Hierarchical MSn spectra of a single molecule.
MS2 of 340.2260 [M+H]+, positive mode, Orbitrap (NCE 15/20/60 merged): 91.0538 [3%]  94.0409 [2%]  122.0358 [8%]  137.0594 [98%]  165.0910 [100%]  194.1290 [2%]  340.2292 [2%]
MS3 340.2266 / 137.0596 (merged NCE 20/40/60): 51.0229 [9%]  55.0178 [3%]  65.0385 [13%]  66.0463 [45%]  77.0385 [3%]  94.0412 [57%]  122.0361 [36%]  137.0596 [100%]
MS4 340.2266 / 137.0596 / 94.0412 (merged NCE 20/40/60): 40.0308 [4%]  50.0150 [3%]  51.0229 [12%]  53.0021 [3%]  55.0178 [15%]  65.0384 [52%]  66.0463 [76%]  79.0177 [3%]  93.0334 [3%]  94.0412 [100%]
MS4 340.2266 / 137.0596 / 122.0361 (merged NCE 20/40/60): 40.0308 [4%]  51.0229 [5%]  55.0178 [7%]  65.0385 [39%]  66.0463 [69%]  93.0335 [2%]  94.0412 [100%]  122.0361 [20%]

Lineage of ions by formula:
C22H30NO2+, minus C14H21N gives C8H9O2+, minus C2H3O gives C6H6O+
C22H30NO2+, minus C14H21N gives C8H9O2+, minus CH3 gives C7H6O2+
Formula: C22H29NO2
Smiles: c1c(CNCC2(c3ccccc3)CCCC2)ccc(OCC)c1OC
